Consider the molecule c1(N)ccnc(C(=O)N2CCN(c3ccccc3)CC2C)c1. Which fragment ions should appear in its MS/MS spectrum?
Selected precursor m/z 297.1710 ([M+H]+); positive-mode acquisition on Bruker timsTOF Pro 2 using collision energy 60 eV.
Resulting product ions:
Strong (over 30%): [93.045 [C5H5N2+]]
Medium (5 to 30%): [66.034 [C4H4N+], 118.066 [C8H8N+], 120.056 [C6H6N3+]]
Weak (up to 5%): [77.039 [C6H5+], 91.055 [C7H7+], 106.065 [C7H8N+], 134.098 [C9H12N+]]
CCS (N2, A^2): 170.7
